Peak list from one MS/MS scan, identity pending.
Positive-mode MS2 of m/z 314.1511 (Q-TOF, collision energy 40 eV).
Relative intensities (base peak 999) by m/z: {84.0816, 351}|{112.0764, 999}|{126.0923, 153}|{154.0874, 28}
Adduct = [M+H]+
Formula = C17H19N3O3
Smiles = CC(=O)N1CCCC(c2nc(-c3ccc4c(c3)CCO4)no2)C1
